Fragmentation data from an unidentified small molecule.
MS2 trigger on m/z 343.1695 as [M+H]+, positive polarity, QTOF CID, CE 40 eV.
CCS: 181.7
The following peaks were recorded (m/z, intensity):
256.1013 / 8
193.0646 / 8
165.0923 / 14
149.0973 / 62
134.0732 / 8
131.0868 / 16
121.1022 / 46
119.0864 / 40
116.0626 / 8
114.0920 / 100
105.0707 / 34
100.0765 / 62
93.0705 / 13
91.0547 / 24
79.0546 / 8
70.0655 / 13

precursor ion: C16H27N2O4S+
formula: C16H26N2O4S
rdbe: 5
groups: methoxy; tertiary amine; sulfonamide; benzene ring; morpholine
smiles: COc1c(C)cc(S(=O)(=O)NCCN2CCOCC2)c(C)c1C
